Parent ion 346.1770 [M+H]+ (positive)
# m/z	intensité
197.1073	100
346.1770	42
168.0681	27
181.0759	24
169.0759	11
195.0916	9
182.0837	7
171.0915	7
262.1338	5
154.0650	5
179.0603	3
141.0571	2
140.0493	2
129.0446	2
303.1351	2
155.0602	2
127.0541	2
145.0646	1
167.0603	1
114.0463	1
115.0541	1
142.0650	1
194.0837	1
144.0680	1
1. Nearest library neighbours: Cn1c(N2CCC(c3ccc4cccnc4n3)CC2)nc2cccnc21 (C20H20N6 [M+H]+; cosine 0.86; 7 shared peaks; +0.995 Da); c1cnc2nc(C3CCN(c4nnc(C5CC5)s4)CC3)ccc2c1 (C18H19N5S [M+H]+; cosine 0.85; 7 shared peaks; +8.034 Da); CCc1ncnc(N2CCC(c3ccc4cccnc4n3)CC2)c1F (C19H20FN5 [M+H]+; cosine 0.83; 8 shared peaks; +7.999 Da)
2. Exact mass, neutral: 345.1702
3. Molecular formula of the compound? C19H19N7
4. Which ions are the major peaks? 197.1073 C13H13N2+; 195.0916 C13H11N2+; 182.0837 C12H10N2+; 181.0759 C12H9N2+; 171.0915 C11H11N2+; 169.0759 C11H9N2+; 168.0681 C11H8N2+; 154.0650 C11H8N+
5. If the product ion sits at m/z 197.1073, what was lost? C6H7N5
6. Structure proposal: Cc1cc(N2CCC(c3ccc4cccnc4n3)CC2)n2ncnc2n1
7. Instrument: Orbitrap ID-X, MSn scans merged into one pseudo-MS2
8. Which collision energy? stepped or merged NCE 20/40/45/60
